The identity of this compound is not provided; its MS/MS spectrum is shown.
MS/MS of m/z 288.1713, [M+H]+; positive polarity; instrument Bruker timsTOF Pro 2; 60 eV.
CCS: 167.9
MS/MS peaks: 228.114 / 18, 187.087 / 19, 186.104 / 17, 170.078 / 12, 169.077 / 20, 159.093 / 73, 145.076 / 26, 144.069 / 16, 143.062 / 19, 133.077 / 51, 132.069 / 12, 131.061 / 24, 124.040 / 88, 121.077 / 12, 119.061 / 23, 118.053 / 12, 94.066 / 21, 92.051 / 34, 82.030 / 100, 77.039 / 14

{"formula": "C16H21N3O2", "groups": "amide; aniline nitrogen; benzene ring", "smiles": "Cc1nc(C(=O)Nc2ccccc2N(C)C(C)C)c(C)o1"}
